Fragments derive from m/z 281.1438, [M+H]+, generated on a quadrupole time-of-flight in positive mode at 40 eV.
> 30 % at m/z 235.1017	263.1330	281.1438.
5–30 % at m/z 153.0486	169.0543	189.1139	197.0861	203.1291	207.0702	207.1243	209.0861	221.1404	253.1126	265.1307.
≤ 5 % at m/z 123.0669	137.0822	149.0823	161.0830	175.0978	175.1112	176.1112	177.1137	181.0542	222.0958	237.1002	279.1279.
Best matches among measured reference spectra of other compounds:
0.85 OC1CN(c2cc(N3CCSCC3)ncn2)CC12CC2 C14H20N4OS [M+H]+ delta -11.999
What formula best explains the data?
C13H20N4OS
Structure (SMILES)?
OCC1CCCN1c1cc(N2CCSCC2)ncn1
